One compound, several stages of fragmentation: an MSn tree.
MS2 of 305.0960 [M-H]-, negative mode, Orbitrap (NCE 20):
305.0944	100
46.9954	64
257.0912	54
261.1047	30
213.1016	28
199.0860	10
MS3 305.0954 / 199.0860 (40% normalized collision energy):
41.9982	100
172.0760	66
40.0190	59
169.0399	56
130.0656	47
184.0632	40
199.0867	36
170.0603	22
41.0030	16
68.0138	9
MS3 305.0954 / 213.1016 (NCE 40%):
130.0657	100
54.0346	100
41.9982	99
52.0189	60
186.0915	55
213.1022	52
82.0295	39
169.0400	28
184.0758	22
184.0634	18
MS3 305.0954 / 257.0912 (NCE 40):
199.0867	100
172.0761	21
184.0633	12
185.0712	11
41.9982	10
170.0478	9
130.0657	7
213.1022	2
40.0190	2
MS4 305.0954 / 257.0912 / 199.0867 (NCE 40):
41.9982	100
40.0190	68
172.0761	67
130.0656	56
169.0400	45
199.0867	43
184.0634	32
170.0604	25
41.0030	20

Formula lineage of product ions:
C15H17N2O3S-, minus CH4S gives C14H13N2O3-, minus C2H2O2 gives C12H11N2O-
Predicted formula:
C15H18N2O3S
Name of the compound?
EiM08-36790
2D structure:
CSCCC(NC(=O)c1ccc2ccn(C)c2c1)C(=O)O
